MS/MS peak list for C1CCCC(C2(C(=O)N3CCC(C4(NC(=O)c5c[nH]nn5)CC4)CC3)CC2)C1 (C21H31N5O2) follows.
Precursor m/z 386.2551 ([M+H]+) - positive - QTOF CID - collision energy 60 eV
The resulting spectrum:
65.039 [30] C5H5+
67.055 [248] C5H7+
77.039 [69] C6H5+
79.054 [324] C6H7+
81.070 [999] C6H9+
91.055 [121] C7H7+
93.071 [22] C7H9+
94.065 [21] C6H8N+
95.086 [73] C7H11+
96.020 [104] C3H2N3O+
105.070 [41] C8H9+
107.086 [36] C8H11+
109.102 [71] C8H13+
123.116 [39] C9H15+
124.112 [46] C8H14N+
